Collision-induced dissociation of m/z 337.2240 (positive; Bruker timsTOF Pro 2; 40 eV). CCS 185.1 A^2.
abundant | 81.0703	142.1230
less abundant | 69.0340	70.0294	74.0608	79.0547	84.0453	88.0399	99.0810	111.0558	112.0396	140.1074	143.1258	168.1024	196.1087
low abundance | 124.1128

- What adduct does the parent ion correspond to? [M+H]+
- Which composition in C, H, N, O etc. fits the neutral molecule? C17H28N4O3
- Formula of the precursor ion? C17H29N4O3+
- Product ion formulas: 142.1230 C8H16NO+, 112.0396 C5H6NO2+, 81.0703 C6H9+
- Which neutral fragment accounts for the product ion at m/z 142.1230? C9H13N3O2
- Which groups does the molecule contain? urea; morpholine
- SMILES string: CC(C)c1noc(CCCNC(=O)N2CCOC3(CCCC3)C2)n1
- State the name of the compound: N-{3-[3-(propan-2-yl)-1,2,4-oxadiazol-5-yl]propyl}-6-oxa-9-azaspiro[4.5]decane-9-carboxamide
